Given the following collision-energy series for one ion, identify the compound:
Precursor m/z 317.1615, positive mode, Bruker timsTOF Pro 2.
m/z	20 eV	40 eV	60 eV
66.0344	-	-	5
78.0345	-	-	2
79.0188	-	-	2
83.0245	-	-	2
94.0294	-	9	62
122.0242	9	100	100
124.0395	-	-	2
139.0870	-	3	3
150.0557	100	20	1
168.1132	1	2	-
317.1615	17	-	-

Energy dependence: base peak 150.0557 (C8H8NO2+) at low CE -> 122.0242 (C6H4NO2+) at high CE.
- PRECURSOR_TYPE: [M+H]+
- Label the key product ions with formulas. 150.0557 C8H8NO2+; 122.0242 C6H4NO2+; 94.0294 C5H4NO+
- Empirical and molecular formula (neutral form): C16H20N4O3
- Which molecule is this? 2-ethoxy-5-[3-(3-methyl-1,2,4-oxadiazol-5-yl)piperidine-1-carbonyl]pyridine
- Elucidated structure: CCOc1ccc(C(=O)N2CCCC(c3nc(C)no3)C2)cn1
